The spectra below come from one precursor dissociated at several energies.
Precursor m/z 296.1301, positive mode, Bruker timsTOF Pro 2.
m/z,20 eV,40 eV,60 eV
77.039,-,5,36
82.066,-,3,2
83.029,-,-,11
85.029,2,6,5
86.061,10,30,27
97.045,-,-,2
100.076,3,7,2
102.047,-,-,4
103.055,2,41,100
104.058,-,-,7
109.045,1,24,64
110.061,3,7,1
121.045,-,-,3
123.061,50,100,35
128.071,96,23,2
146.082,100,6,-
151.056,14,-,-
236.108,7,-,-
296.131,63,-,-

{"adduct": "[M+H]+", "fragments": "151.056 C9H8FO+; 146.082 C6H12NO3+; 128.071 C6H10NO2+; 123.061 C8H8F+; 109.045 C7H6F+; 86.061 C4H8NO+; 77.039 C6H5+", "formula": "C15H18FNO4", "smiles": "C(CC(=O)N1CCOC(CC(=O)O)C1)c1ccccc1F", "name": "2-{4-[3-(2-fluorophenyl)propanoyl]morpholin-2-yl}acetic acid"}
